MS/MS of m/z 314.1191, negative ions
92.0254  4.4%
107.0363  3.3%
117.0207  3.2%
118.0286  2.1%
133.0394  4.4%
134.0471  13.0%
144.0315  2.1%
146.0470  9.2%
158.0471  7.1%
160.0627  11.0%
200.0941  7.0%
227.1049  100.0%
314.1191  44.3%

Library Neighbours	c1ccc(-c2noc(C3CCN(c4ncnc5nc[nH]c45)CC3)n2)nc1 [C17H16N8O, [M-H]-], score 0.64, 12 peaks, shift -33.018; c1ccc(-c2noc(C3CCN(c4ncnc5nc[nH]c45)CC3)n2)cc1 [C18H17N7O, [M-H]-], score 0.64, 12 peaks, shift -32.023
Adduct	[M-H]-
Formula	C14H17N7S
Precursor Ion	C14H16N7S-
Rdbe	10
Groups	piperidine, imidazole, pyrimidine
Smiles	CCc1nnc(C2CCN(c3ncnc4nc[nH]c34)CC2)s1
Instrument	Orbitrap ID-X, MSn scans merged into one pseudo-MS2
Collision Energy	NCE 20/40/60 merged
